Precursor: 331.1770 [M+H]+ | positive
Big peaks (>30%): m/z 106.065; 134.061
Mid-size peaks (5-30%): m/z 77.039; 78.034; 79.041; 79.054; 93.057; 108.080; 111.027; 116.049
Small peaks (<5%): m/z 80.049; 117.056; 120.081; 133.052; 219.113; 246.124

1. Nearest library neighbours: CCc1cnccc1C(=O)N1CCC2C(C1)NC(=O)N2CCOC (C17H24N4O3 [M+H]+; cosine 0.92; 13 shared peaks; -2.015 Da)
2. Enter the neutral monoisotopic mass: 330.1692
3. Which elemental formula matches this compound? C17H22N4O3
4. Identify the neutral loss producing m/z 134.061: C9H15N3O2
5. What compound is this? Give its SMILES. CCc1cnccc1C(=O)N1CCOC(c2noc(C(C)C)n2)C1
6. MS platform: Bruker timsTOF Pro 2
7. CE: 60 eV
8. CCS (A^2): 183.8
